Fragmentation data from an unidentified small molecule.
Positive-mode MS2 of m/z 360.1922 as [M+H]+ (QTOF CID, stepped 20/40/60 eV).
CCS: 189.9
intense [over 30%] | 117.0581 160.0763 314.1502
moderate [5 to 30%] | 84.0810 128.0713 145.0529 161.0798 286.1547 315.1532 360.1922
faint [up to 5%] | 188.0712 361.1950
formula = C19H25N3O4
rdbe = 9
name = ethyl 4-[2-(5-methoxy-1H-indol-1-yl)acetamido]piperidine-1-carboxylate
smiles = n1(CC(=O)NC2CCN(C(=O)OCC)CC2)ccc2cc(OC)ccc21
